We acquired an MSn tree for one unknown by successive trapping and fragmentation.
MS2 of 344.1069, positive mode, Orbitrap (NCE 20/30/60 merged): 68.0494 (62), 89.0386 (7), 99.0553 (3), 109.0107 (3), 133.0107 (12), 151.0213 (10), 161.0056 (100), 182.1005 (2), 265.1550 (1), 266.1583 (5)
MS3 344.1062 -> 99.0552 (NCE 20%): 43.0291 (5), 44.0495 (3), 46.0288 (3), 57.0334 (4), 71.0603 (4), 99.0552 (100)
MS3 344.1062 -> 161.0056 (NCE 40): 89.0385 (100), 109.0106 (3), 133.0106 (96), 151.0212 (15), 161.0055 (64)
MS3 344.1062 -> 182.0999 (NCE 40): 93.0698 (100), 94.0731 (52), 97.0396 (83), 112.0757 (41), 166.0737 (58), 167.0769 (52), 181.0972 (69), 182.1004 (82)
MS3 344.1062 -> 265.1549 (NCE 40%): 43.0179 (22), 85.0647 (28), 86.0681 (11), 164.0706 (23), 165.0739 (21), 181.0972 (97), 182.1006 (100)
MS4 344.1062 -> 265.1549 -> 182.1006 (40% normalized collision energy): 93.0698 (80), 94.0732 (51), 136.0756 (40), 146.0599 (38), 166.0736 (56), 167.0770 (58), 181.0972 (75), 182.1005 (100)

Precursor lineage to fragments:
C17H18N3O3S+ -(C13H11NO2S)-> C4H7N2O+
C17H18N3O3S+ -(C8H13N3O2)-> C9H5OS+
Question: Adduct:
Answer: [M+H]+
Question: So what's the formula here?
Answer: C17H17N3O3S
Question: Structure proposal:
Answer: C1C(O)CN(C(=O)c2csc3ccccc23)C1c1nnc(CC)o1
Question: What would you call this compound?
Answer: (3R,5R)-1-(1-benzothiophene-3-carbonyl)-5-(5-ethyl-1,3,4-oxadiazol-2-yl)pyrrolidin-3-ol
